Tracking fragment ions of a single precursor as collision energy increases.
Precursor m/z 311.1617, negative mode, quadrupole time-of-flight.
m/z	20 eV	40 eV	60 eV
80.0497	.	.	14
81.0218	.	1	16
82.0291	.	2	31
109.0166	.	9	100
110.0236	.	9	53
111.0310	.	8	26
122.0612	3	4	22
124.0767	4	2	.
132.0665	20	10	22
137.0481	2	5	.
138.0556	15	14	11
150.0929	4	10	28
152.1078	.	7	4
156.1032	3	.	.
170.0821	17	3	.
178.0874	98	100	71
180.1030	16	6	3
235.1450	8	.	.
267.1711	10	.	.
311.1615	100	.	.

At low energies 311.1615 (C15H23N2O5-) dominates the spectrum; 109.0166 (C5H3NO2-) does so at high energies.
ADDUCT: [M-H]-
FORMULA: C15H24N2O5
SMILES: COCCN(CC(=O)O)C(=O)C1CC(=O)N(C2CCCC2)C1
